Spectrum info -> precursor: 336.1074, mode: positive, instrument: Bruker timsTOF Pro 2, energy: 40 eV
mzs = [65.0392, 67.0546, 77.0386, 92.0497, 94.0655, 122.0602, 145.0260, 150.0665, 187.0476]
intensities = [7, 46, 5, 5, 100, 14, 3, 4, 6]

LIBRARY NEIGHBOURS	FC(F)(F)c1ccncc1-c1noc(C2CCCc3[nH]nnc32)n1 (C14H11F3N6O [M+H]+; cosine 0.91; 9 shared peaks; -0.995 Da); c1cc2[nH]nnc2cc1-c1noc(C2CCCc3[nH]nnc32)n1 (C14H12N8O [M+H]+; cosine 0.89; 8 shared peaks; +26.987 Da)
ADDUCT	[M+H]+
FORMULA	C15H12F3N5O
FRAGMENTS	187.0476 C8H6F3N2+, 145.0260 C7H4F3+, 77.0386 C6H5+
SMILES	FC(F)(F)c1cccc(-c2noc(C3CCCc4[nH]nnc43)n2)c1
